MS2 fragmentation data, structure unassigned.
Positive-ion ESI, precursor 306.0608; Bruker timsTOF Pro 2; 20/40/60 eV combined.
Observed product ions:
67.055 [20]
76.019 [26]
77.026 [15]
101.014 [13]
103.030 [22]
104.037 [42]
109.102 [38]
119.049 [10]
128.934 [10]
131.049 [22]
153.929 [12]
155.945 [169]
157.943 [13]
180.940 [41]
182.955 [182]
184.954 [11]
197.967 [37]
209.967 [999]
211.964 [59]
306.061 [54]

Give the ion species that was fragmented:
[M+H]+
What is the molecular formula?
C14H16BrN3
Structure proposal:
N#Cc1cc(Br)cnc1N1CCC12CCCCC2
